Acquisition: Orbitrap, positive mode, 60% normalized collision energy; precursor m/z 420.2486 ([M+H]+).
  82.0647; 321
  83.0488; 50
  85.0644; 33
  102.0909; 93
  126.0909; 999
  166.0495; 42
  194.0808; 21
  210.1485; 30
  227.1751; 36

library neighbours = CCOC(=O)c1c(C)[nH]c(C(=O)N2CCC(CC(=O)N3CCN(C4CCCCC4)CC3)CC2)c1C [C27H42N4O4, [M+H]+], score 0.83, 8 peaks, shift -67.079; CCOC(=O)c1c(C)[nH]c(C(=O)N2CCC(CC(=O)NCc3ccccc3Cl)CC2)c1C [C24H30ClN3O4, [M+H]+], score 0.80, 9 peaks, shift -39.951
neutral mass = 419.2420
formula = C22H33N3O5
precursor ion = C22H34N3O5+
smiles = CCOC(=O)c1c(C)[nH]c(C(=O)N2CCC(CC(=O)NCC3CCCO3)CC2)c1C
